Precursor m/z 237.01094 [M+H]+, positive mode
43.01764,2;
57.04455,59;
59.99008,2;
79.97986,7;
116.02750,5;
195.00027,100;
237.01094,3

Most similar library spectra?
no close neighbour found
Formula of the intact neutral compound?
C5H8N4O3S2
SMILES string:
CC(=O)N=c1sc(S(N)(=O)=O)nn1C
Compound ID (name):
methazolamide
Instrument:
Orbitrap ID-X, MSn scans merged into one pseudo-MS2
Collision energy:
NCE 20/30/40/60 merged
